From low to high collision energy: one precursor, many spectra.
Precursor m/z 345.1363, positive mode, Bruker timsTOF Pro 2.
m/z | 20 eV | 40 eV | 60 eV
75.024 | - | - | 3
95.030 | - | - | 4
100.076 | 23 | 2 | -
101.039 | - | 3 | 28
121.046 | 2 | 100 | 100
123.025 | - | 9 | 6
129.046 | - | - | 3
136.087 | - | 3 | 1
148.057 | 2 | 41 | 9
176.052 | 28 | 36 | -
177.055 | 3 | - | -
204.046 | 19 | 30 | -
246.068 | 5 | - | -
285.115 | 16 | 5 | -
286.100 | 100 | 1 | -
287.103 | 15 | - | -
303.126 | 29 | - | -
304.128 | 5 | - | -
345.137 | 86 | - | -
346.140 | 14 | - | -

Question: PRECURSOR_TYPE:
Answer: [M+H]+
Question: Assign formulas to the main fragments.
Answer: 303.126 C15H16FN4O2+, 286.100 C15H13FN3O2+, 285.115 C15H14FN4O+, 176.052 C10H7FNO+, 148.057 C9H7FN+, 100.076 C5H10NO+
Question: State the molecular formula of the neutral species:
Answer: C17H17FN4O3
Question: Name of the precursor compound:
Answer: N-[2-(5-{[2-(4-fluorophenyl)-1,3-oxazol-4-yl]methyl}-1,2,4-oxadiazol-3-yl)propan-2-yl]acetamide
Question: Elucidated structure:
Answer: CC(=O)NC(C)(C)c1noc(Cc2coc(-c3ccc(F)cc3)n2)n1
